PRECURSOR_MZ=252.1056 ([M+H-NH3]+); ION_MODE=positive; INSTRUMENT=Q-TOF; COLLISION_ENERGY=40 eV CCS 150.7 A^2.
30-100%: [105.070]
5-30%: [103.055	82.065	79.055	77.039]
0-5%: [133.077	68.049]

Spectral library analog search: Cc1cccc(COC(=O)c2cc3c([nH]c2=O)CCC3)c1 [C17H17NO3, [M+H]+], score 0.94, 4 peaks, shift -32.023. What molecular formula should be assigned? C13H20N2O2S. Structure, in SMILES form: Cc1ccc(S(=O)(=O)N2CCC(N)CC2)c(C)c1.
